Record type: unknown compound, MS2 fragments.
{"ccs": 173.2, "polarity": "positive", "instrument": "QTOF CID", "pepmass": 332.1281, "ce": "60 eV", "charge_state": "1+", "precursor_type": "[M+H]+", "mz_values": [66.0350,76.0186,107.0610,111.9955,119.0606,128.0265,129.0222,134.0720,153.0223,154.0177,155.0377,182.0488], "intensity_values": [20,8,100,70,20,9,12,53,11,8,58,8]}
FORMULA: C16H18ClN5O
SMILES: Cc1cc(C(=O)N2CCN(c3ccc(Cl)cn3)CC2)nc(C)n1
NAME: 4-[4-(5-chloropyridin-2-yl)piperazine-1-carbonyl]-2,6-dimethylpyrimidine
